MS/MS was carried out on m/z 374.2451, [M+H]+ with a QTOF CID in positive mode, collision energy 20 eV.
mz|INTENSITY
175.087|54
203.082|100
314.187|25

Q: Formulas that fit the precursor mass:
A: C19H36NO4P (-1.0 ppm), C14H31N9OS (+1.6 ppm), C21H31N3O3 (+3.4 ppm), C17H35F3NO2P (+5.6 ppm), C16H29F2N7O (-6.3 ppm); 28 CHNOPSFCl formulas within 10 ppm
Q: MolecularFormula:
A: C21H31N3O3
Q: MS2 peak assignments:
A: 314.187 C18H24N3O2+; 203.082 C11H11N2O2+; 175.087 C10H11N2O+
Q: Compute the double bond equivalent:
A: 8
Q: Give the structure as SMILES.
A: CCCOC1(CNC(=O)C2CCCN2C(=O)c2ccccn2)CCCCC1
Q: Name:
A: (2S)-N-[(1-propoxycyclohexyl)methyl]-1-(pyridine-2-carbonyl)pyrrolidine-2-carboxamide
